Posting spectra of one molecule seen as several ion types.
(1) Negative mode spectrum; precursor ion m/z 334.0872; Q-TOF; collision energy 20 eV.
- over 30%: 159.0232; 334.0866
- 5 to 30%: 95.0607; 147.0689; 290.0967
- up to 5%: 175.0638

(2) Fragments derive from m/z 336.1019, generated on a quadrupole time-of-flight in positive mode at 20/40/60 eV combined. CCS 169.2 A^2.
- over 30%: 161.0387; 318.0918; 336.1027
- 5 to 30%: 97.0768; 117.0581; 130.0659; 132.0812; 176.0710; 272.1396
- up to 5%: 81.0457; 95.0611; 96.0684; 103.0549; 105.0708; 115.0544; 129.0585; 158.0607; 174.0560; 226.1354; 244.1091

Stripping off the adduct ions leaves 335.0945 from 334.0872 as [M-H]-; 335.0946 from 336.1019 as [M+H]+.
Formula: C15H17N3O4S
Fragments: from the [M+H]+ precursor, 318.0918 C15H16N3O3S+; 176.0710 C10H10NO2+; 132.0812 C9H10N+; 130.0659 C9H8N+; 97.0768 C5H9N2+
Name: 1-[(1,4-dimethyl-1H-pyrazol-5-yl)sulfonyl]-1,2,3,4-tetrahydroquinoline-5-carboxylic acid
Smiles: C1CCN(S(=O)(=O)c2c(C)cnn2C)c2cccc(C(=O)O)c21
